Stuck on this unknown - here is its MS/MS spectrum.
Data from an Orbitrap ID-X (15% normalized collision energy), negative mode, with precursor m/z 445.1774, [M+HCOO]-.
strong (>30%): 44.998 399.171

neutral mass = 400.1787
precursor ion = C26H25N2O5-
fragments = 399.171 C25H23N2O3-
neutral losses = CH2O2 (formic acid from the adduct) to 399.171
formula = C25H24N2O3
rdbe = 15
groups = amide, lactam, benzene ring
name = 10-ETHYL-11-OXO-N-(2-PHENYLPROPYL)-10,11-DIHYDRODIBENZO[B,F][1,4]OXAZEPINE-8-CARBOXAMIDE
smiles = CCN1C(=O)c2ccccc2Oc2ccc(C(=O)NCC(C)c3ccccc3)cc21
